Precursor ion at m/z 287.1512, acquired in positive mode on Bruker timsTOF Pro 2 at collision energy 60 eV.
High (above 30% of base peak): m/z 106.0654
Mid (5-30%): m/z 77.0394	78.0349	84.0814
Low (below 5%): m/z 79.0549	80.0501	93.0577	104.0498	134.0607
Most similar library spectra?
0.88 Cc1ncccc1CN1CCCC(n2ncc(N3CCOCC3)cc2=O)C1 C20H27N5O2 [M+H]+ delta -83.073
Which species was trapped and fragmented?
[M+H]+
Candidate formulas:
C15H18N4O2 (+3.3 ppm), C11H23FO7 (+4.0 ppm), C12H22ClF3N2 (+5.5 ppm), C12H24F2O3S (+8.7 ppm); 22 CHNOPSFCl formulas within 10 ppm
From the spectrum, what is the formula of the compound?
C15H18N4O2
Write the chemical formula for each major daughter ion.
134.0607 C8H8NO+; 106.0654 C7H8N+; 84.0814 C5H10N+; 78.0349 C5H4N+; 77.0394 C6H5+
Which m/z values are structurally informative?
84.0814 = tetrahydropyridinium (piperidine type)
functional_groups:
amide, pyridine, piperidine
Top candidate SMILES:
O=C(CCc1ccncc1)N1CCCCC1c1ncon1
